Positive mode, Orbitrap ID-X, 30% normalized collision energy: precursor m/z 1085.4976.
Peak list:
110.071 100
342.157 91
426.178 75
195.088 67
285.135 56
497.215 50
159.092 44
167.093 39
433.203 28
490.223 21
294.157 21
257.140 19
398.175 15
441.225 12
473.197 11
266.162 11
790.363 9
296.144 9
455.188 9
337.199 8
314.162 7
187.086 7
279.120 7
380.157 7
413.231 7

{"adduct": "[M+H]+", "fragments": "490.223 C22H32N7O4S+; 473.197 C22H29N6O4S+; 159.092 C10H11N2+; 110.071 C5H8N3+", "formula": "C51H68N14O11S", "rdbe": "25", "np_class": "Amino acids and Peptides / Oligopeptides", "smiles": "CSCCC(NC(=O)C(Cc1ccccc1)NC(=O)C(Cc1cnc[nH]1)NC(=O)CNC(=O)C(NC(=O)C(C)NC(=O)C(Cc1c[nH]c2ccccc12)NC(=O)C(CCC(N)=O)NC(=O)C1CCC(=O)N1)C(C)C)C(N)=O", "name": "litorin", "reported_from": "Litoria aurea"}
